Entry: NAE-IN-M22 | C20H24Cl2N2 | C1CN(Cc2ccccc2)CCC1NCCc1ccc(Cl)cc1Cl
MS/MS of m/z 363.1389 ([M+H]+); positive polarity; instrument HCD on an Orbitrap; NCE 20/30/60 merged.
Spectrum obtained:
```text
91.0539:100 <C7H7+>
174.1278:81 <C12H16N+>
363.1391:8 <C20H25Cl2N2+>
```
